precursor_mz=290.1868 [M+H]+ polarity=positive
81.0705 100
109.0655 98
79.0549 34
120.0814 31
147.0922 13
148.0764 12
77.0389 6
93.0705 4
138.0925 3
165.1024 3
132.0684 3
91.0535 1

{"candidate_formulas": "C16H23N3O2 (+1.7 ppm), C13H24FN3O3 (-2.2 ppm), C14H28NO3P (-4.0 ppm), C9H20FN9O (+7.1 ppm), C13H27N3O2S (-9.9 ppm); 9 CHNOPSFCl formulas within 10 ppm", "formula": "C16H23N3O2", "fragments": "109.0655 C7H9O+, 81.0705 C6H9+, 79.0549 C6H7+", "smiles": "CC(C)c1ccc(C(=O)NC2CCCCC2C(N)=O)nc1", "instrument": "Bruker timsTOF Pro 2", "collision_energy": "40 eV", "ccs": "173.4"}
